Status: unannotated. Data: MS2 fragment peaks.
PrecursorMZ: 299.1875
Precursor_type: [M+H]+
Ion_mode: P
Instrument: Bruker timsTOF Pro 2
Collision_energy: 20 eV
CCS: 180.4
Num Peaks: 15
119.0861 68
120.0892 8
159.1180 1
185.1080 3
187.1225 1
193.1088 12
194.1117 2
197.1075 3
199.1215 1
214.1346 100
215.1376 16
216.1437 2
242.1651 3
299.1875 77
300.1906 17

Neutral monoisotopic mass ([M+H]+): 299.1875 - 1.0073 = 298.1802 Da
16 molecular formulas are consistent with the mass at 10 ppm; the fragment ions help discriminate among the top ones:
C17H22N4O +2.9 ppm, 80%
C9H26N6O3S +5.1 ppm, 49%
C10H19FN10 +8.1 ppm, 75%
Fragment-based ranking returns C17H22N4O; error = +2.9 ppm, RDBE = 9.
Interpretation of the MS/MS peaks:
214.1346 C13H16N3+, loss of C4H7NO
197.1075 C13H13N2+, loss of C4H10N2O
193.1088 C9H13N4O+, loss of C8H10
185.1080 C12H13N2+, loss of C5H10N2O
119.0861 C9H11+, loss of C8H12N4O
Matched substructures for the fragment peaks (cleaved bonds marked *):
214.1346 *Cn1cc(NCc2cc(C)ccc2C)cn1
193.1088 *CNc1cnn(CC(=O)NC2CC2)c1
119.0861 *Cc1cc(C)ccc1C
Pretty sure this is N-cyclopropyl-2-(4-{[(2,5-dimethylphenyl)methyl]amino}-1H-pyrazol-1-yl)acetamide, C17H22N4O, SMILES Cc1ccc(C)c(CNc2cnn(CC(=O)NC3CC3)c2)c1.
